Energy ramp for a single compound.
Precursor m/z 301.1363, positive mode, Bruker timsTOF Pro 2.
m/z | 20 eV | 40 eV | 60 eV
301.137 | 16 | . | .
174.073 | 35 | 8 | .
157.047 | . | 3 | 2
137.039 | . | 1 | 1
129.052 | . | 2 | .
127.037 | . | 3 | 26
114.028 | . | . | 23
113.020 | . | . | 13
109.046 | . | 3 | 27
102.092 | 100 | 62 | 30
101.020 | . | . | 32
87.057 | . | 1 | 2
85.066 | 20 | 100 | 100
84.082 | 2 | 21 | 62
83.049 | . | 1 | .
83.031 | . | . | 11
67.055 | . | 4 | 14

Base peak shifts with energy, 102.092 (C5H12NO+) first, then 85.066 (C5H9O+) at the top of the ramp.
1. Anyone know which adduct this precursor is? [M+H]+
2. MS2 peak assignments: 174.073 C8H10F2NO+; 127.037 C7H5F2+; 114.028 C6H4F2+; 113.020 C6H3F2+; 102.092 C5H12NO+; 101.020 C5H3F2+; 85.066 C5H9O+; 84.082 C5H10N+
3. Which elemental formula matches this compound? C14H18F2N2O3
4. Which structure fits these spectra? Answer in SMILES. c1(F)ccc(OCCNC(=O)NCC2CCCO2)c(F)c1
